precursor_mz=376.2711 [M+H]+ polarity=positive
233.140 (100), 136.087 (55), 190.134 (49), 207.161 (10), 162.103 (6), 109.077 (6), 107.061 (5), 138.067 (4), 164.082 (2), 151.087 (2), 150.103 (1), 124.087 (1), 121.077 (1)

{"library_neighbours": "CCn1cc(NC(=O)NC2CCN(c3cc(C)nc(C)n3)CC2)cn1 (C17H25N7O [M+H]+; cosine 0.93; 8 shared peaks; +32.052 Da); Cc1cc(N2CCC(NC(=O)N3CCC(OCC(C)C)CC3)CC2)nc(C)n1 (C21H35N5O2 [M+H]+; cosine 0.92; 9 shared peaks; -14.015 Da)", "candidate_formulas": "C20H33N5O2 (+1.1 ppm), C20H41NOS2 (+2.3 ppm), C19H38ClN3O2 (-3.8 ppm), C15H31F2N9 (-8.6 ppm), C25H33N3 (-9.7 ppm); 14 CHNOPSFCl formulas within 10 ppm", "formula": "C20H33N5O2", "precursor_ion": "C20H34N5O2+", "fragments": "233.140 C12H17N4O+; 190.134 C11H16N3+; 136.087 C7H10N3+", "smiles": "Cc1cc(N2CCC(NC(=O)NC3CC(C)(C)OC3(C)C)CC2)nc(C)n1", "instrument": "Bruker timsTOF Pro 2", "collision_energy": "60 eV", "ccs": "206.1"}
